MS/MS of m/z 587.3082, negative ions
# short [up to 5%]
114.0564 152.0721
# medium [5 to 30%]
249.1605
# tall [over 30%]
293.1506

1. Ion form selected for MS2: [2M-H]-
2. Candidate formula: C15H22N2O4
3. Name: 1-(1-cyclopentyl-5-oxopyrrolidine-3-carbonyl)pyrrolidine-3-carboxylic acid
4. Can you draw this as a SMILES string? O=C(O)C1CCN(C(=O)C2CC(=O)N(C3CCCC3)C2)C1
5. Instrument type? Bruker timsTOF Pro 2
6. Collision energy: 40 eV
7. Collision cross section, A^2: 238.4
